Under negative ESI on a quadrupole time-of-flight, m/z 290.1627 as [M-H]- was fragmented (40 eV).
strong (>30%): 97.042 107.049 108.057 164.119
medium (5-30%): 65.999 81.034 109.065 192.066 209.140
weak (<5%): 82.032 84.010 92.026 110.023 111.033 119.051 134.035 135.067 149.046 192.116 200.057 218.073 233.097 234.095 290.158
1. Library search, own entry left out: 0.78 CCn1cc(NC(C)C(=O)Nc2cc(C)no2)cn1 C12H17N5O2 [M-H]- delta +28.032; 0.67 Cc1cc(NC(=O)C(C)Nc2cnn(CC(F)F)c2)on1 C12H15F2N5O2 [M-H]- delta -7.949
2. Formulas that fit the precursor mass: C14H21N5O2 (+1.6 ppm), C12H26N3O3P (-4.1 ppm), C9H22ClN9 (+4.5 ppm), C9H21F4N5O (+6.0 ppm); 9 CHNOPSFCl formulas within 10 ppm
3. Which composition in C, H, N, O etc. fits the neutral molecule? C14H21N5O2
4. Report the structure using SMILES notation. Cc1cc(NC(=O)C(C)Nc2cnn(C(C)(C)C)c2)on1
